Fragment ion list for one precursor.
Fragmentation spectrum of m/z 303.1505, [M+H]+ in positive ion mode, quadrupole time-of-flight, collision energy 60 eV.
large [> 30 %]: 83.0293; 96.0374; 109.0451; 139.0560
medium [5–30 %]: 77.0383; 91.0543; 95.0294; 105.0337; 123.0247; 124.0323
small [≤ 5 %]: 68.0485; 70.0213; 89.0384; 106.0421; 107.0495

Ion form [M+H]+; neutral M computed as 303.1505 - 1.0073 = 302.1432.
32 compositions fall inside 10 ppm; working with C17H19FN2O2 (+0.6 ppm; RDBE 9).
Formulas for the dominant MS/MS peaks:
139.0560 C8H8FO+, loss of C9H12N2O
124.0323 C7H5FO+, loss of C10H15N2O
109.0451 C7H6F+, loss of C10H14N2O2; fluorobenzyl
96.0374 C6H5F+, loss of C11H15N2O2
83.0293 C5H4F+, loss of C12H16N2O2
Fragment-to-structure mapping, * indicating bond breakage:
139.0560 *Cc1cccc(OC)c1F
124.0323 *c1cccc(OC)c1F
109.0451 *Cc1cccc(*)c1F
96.0374 *c1cccc(*)c1F
Identification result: 3-({1-[(2-fluoro-3-methoxyphenyl)methyl]pyrrolidin-3-yl}oxy)pyridine (C17H19FN2O2) with SMILES COc1cccc(CN2CCC(Oc3cccnc3)C2)c1F.
